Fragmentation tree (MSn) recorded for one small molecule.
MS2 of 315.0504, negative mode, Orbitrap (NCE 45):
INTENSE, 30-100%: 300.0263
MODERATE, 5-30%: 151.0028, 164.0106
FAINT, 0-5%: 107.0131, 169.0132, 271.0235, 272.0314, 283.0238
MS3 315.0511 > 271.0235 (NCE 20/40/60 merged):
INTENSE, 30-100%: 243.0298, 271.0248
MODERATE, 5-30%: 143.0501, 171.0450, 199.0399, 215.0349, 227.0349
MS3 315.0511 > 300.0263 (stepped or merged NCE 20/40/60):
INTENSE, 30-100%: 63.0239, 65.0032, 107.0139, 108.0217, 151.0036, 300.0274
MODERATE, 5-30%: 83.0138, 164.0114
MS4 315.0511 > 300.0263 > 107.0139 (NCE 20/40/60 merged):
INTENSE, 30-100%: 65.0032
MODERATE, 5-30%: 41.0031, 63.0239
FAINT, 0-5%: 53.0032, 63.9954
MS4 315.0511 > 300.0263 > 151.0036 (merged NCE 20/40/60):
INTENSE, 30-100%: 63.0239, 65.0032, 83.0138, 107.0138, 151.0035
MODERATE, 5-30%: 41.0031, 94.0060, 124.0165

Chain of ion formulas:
C16H11O7- -(C2H4O)-> C14H7O6-
C16H11O7- -(CH3)-> C15H8O7- -(C9H5O5)-> C6H3O2-
Adduct: [M-H]-
Formula: C16H12O7
Smiles: COc1ccc(-c2oc3cc(O)cc(O)c3c(=O)c2O)cc1O
Name: Tamarixetin
Reported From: Ginkgo biloba, Chromolaena odorata and 9 more
